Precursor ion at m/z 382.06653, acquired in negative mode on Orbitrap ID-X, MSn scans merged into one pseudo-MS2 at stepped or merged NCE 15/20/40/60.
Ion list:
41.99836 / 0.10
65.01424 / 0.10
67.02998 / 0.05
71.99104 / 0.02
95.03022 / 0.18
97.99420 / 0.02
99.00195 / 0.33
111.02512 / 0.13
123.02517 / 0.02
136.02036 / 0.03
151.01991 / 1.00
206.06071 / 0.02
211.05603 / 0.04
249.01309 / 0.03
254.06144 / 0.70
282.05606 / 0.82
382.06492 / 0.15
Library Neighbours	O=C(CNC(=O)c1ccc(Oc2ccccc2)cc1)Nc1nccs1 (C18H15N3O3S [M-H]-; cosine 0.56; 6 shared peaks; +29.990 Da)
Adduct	[M-H]-
Formula	C19H14FN3O3S
Class	Isoindolines
Smiles	O=C(Nc1nccs1)C(c1cc(F)ccc1O)N1Cc2ccccc2C1=O
